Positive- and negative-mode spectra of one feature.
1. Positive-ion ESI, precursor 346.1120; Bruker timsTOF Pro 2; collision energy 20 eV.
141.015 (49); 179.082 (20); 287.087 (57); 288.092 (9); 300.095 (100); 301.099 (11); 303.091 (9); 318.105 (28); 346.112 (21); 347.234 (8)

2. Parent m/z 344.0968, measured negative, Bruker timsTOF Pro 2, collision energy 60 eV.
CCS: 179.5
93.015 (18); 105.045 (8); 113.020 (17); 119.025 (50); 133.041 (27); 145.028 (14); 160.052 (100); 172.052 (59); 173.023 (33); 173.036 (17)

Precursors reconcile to 345.1047 from 346.1120 as [M+H]+, 345.1041 from 344.0968 as [M-H]-.
Formula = C16H13F2N5O2
Fragments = from the [M+H]+ precursor, 141.015 C7H3F2O+
Smiles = COc1ccc(NC(=O)c2ccc(F)c(F)c2)cc1-n1nnnc1C
